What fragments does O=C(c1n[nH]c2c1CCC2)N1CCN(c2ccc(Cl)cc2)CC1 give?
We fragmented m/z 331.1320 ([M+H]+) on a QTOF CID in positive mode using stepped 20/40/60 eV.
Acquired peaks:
strong (>30%): 135.056 [C7H7N2O+]
medium (5-30%): 77.039 [C6H5+] 178.098 [C9H12N3O+] 197.084 [C10H14ClN2+] 331.133 [C17H20ClN4O+]
weak (<5%): 134.072 [C7H8N3+] 154.042 [C8H9ClN+] 288.090 [C15H15ClN3O+]
